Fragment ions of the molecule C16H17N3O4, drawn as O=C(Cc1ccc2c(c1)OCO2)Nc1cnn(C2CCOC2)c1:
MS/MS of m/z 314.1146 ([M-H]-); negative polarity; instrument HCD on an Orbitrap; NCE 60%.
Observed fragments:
strong (> 30 %) at m/z 93.0345 [C6H5O-] / 107.0502 [C7H7O-] / 133.0296 [C8H5O2-].
medium (5–30 %) at m/z 65.0031 / 65.0395 [C5H5-] / 89.0396 [C7H5-] / 108.0203 [C4H2N3O-] / 135.0451 [C8H7O2-] / 151.0399 [C8H7O3-].
